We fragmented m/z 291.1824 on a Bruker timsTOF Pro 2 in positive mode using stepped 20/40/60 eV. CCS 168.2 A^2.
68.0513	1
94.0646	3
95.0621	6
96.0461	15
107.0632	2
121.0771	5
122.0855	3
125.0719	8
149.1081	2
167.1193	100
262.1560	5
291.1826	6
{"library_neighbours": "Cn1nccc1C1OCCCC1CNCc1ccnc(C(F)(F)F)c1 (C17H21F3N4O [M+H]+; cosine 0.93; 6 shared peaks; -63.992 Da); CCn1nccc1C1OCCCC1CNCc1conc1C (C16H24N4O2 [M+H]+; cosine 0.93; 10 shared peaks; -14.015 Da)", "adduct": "[M+H]+", "candidate_formulas": "C8H22N10S (+0.6 ppm), C13H27N2O3P (-2.8 ppm), C15H22N4O2 (+2.9 ppm); 12 CHNOPSFCl formulas within 10 ppm", "formula": "C15H22N4O2", "smiles": "Cc1nocc1CNCC1CCCOC1c1ccnn1C", "name": "[(3-methyl-1,2-oxazol-4-yl)methyl]({[(2R,3S)-2-(1-methyl-1H-pyrazol-5-yl)oxan-3-yl]methyl})amine"}
